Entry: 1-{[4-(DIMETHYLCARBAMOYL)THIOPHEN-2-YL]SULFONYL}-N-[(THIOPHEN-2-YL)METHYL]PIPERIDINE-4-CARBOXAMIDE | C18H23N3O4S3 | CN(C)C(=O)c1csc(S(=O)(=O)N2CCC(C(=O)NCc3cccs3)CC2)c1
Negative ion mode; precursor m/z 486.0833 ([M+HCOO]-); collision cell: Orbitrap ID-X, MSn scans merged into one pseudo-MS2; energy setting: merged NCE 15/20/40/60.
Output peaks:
| Mass | Abund | Annotation |
| :-: | :-: | :-: |
| 44.998 | 75 |  |
| 77.966 | 879 | NO2S- |
| 79.981 | 26 | H2NO2S- |
| 82.996 | 101 | C4H3S- |
| 97.012 | 84 | C5H5S- |
| 126.038 | 22 | C6H8NS- |
| 139.010 | 74 | C6H5NOS- |
| 154.033 | 568 | C7H8NOS- |
| 217.995 | 66 | C7H8NO3S2- |
| 233.006 | 1000 | C7H9N2O3S2- |
| 440.078 | 130 | C18H22N3O4S3- |
